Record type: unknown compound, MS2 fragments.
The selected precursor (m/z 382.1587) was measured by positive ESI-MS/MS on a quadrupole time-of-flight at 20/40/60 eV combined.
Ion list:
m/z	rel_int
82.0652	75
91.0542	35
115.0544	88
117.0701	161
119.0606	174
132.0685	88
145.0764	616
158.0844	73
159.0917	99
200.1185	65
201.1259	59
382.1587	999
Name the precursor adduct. [M+H]+. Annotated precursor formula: C21H24N3O2S+. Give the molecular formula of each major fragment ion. 159.0917 C10H11N2+; 158.0844 C10H10N2+; 145.0764 C9H9N2+; 132.0685 C8H8N2+; 119.0606 C7H7N2+; 117.0701 C9H9+; 115.0544 C9H7+; 82.0652 C5H8N+. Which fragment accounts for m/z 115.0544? C9H7+. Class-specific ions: 91.0542 = benzyl/tropylium. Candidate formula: C21H23N3O2S. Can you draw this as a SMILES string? O=S(=O)(c1ccc2c(c1)CCC2)N1CCC(c2nc3ccccc3[nH]2)CC1. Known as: 2-[1-(2,3-dihydro-1H-indene-5-sulfonyl)piperidin-4-yl]-1H-1,3-benzodiazole.
